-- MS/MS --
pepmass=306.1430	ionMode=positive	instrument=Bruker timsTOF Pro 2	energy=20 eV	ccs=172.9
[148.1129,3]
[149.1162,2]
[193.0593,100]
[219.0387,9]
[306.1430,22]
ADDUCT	[M+H]+
NEUTRAL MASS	305.1351
CANDIDATE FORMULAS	C13H18F3N3O2 (+2.0 ppm), C8H19ClF3N7 (+4.8 ppm), C15H25ClFNS (-7.5 ppm), C12H20FN3O5 (-9.8 ppm); 26 CHNOPSFCl formulas within 10 ppm
FORMULA	C13H18F3N3O2
FRAGMENTS	219.0387 C8H6F3N2O2+; 193.0593 C7H8F3N2O+
SMILES	CCC(CC)NC(=O)Nc1ccnc(OCC(F)(F)F)c1
